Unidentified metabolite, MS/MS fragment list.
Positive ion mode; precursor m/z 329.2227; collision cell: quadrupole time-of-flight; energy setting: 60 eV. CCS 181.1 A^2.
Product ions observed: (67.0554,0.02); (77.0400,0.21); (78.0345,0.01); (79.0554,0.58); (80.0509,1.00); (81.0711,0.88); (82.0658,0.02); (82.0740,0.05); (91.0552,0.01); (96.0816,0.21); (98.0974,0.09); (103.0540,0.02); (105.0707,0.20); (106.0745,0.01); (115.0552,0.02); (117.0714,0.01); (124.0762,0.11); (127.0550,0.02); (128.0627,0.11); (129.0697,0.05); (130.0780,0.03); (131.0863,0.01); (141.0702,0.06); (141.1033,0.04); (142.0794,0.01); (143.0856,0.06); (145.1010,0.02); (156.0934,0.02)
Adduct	[M+H]+
Formula	C20H28N2O2
Smiles	O=C(NCC1(c2ccc(C)cc2)CCOCC1)N1CC2CCC1C2
